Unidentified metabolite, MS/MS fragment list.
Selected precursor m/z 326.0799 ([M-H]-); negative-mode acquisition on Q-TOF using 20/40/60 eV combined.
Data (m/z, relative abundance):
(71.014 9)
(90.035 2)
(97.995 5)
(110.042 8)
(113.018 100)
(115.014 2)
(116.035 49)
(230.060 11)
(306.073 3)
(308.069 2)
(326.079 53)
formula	C11H16F3N3O3S
smiles	Cc1csc(NC(=O)N(CCC(F)(F)F)CC(O)CO)n1
